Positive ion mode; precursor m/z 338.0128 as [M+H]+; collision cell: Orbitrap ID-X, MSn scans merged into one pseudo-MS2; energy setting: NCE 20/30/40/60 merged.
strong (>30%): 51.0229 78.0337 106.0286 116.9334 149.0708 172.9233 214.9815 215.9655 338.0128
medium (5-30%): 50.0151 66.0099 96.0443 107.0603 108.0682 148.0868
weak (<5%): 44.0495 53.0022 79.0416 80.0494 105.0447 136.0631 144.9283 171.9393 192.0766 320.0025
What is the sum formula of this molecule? C13H12BrN3O3
Best-matching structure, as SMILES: O=C(NCCNC(=O)c1ccc(Br)o1)c1cccnc1
